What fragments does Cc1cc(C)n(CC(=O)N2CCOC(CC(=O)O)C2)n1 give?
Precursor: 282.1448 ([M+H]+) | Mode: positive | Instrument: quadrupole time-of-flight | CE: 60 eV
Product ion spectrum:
68.0514 54 C4H6N+
77.0401 43
79.0557 132
80.0511 133 C5H6N+
82.0663 146 C5H8N+
85.0297 87 C4H5O2+
86.0610 24 C4H8NO+
92.0506 32 C6H6N+
98.0611 23 C5H8NO+
109.0771 999 C6H9N2+
Collision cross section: 162.7
